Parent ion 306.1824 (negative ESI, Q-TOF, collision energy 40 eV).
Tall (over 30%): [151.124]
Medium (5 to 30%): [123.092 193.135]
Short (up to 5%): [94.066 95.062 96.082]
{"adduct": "[M-H]-", "formula": "C16H25N3O3", "fragments": "193.135 C11H17N2O-; 151.124 C9H15N2-; 123.092 C7H11N2-", "rdbe": "6", "smiles": "CC(=O)N1CCC(NC(=O)c2conc2C(C)C)C(C)(C)C1"}
